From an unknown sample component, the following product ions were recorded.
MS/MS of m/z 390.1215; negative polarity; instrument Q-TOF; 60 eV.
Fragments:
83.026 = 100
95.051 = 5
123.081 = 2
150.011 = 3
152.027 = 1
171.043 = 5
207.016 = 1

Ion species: [M-H]-
Monoisotopic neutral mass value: 391.1299
What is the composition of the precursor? C19H21ClN3O4-
Fragmentation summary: 150.011 C8H5ClN-; 95.051 C6H7O-; 83.026 C3H3N2O-
What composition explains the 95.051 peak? C6H7O-
Which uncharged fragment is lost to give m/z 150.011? C11H16N2O4
Give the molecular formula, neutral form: C19H22ClN3O4
Anyone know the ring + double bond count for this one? 10
Which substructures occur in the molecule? carboxylic acid, amide, benzene ring, aryl chloride
Annotated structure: Cc1nc(C(NC(=O)CC2CCC(C(=O)O)CC2)c2ccc(Cl)cc2)no1
